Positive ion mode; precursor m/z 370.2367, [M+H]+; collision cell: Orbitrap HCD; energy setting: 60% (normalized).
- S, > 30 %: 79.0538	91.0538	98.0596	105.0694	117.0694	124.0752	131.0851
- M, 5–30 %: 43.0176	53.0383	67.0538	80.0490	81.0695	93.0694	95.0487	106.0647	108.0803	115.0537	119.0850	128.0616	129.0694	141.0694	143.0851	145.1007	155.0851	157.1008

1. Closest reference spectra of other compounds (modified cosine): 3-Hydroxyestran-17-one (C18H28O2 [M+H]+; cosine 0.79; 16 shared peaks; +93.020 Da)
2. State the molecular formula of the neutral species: C23H31NO3
3. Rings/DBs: 9
4. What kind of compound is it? Lipids and lipid-like molecules > Steroids and steroid derivatives > Steroid esters
5. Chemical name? Norgestimate
6. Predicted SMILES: C#CC1(OC(C)=O)CCC2C3CCC4=CC(=NO)CCC4C3CCC21CC
